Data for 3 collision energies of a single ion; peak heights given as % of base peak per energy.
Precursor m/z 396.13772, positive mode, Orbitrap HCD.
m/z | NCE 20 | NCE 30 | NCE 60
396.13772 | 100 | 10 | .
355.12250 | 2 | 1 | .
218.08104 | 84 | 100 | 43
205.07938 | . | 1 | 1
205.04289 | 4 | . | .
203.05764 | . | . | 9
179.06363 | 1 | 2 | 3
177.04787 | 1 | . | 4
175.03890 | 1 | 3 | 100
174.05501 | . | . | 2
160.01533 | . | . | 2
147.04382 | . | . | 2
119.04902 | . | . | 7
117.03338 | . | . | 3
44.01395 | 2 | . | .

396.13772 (C21H22N3O3S+) is most intense at low collision energy but is overtaken by 175.03890 (C10H7O3+) at high collision energy.
Selected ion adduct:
[M+H]+
Product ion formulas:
218.08104 C12H12NO3+, 175.03890 C10H7O3+
Elemental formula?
C21H21N3O3S
Give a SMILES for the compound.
COc1cccc2cc(C(=O)NCCn3nc(C)c(-c4ccsc4)c3C)oc12
